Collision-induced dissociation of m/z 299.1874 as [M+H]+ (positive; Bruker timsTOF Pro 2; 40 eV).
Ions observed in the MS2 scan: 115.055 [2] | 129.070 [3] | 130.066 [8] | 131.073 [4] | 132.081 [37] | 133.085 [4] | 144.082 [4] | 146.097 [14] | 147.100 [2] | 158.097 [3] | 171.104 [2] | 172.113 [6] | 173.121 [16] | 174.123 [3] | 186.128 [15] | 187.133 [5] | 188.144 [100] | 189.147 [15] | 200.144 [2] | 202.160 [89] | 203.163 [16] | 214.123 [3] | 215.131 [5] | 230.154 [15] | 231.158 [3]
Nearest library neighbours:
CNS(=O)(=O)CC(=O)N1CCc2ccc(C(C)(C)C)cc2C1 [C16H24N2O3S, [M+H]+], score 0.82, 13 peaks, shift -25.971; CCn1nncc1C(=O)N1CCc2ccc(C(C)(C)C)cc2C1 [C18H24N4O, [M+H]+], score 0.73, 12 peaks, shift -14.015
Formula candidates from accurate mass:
C17H22N4O (+2.6 ppm), C16H26O5 (+7.0 ppm), C14H26N4OS (-8.7 ppm); 17 CHNOPSFCl formulas within 10 ppm
Predicted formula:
C17H22N4O
Assign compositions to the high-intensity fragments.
230.154 C15H20NO+; 202.160 C14H20N+; 188.144 C13H18N+; 186.128 C13H16N+; 173.121 C12H15N+; 146.097 C10H12N+; 132.081 C9H10N+; 130.066 C9H8N+
Suggested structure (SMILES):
CC(C)(C)c1ccc2c(c1)CN(C(=O)Cn1ccnn1)CC2
Best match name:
1-(7-tert-butyl-1,2,3,4-tetrahydroisoquinolin-2-yl)-2-(1H-1,2,3-triazol-1-yl)ethan-1-one
